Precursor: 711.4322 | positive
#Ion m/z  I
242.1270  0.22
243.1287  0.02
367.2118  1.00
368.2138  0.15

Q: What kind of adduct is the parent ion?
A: [2M+Na]+
Q: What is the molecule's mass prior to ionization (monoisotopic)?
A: 344.2212
Q: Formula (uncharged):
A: C19H28N4O2
Q: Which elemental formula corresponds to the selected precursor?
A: C38H56N8NaO4+
Q: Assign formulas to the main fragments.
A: 242.1270 C12H17N3NaO+
Q: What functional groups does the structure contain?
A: amide; urea; pyridine; piperazine
Q: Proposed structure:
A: CCc1ccnc(C(=O)N2CCN(C(=O)NC3CCCCC3)CC2)c1
Q: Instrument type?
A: Bruker timsTOF Pro 2
Q: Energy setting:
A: 60 eV
Q: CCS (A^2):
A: 262.8
